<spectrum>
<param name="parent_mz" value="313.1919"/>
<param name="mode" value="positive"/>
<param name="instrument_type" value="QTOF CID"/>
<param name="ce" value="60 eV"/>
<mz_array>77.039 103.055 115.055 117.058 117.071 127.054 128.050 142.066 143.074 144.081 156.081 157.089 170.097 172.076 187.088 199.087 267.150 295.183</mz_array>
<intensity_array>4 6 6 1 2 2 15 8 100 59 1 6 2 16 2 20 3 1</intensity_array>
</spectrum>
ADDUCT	[M+H]+
NEUTRAL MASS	312.1838
PRECURSOR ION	C19H25N2O2+
FORMULA	C19H24N2O2
SMILES	c1cc2cc(C(=O)N3CCC(O)(CCC)CC3)ccc2nc1C
